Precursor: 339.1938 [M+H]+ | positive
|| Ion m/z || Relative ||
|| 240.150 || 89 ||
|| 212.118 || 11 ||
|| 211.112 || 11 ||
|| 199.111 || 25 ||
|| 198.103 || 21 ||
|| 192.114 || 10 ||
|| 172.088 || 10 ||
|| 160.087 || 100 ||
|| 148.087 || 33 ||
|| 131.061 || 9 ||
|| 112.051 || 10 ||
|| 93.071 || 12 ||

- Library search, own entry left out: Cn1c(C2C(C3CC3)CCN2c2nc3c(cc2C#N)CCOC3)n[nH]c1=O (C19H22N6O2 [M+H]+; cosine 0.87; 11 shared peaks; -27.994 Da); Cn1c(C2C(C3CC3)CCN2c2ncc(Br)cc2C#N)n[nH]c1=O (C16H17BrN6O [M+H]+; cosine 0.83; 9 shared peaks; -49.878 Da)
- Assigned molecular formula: C18H22N6O
- Translate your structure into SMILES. Cc1cc(C)c(C#N)c(N2CCC(C3CC3)C2c2n[nH]c(=O)n2C)n1
- Which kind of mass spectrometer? Bruker timsTOF Pro 2
- Energy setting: 40 eV
- Collision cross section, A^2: 182.1
